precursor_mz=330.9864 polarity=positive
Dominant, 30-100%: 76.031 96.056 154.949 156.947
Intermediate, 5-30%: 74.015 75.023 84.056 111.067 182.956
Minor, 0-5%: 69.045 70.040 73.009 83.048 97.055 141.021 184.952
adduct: [M+H]+
formula: C10H11BrN4O2S
fragments: 154.949 C6H4Br+, 96.056 C4H6N3+, 76.031 C6H4+
rdbe: 7
groups: sulfonamide, benzene ring, aryl bromide
smiles: Cn1ncnc1CNS(=O)(=O)c1ccccc1Br
name: 2-bromo-N-[(1-methyl-1H-1,2,4-triazol-5-yl)methyl]benzene-1-sulfonamide
instrument: Bruker timsTOF Pro 2
collision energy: 60 eV
ccs: 160.3
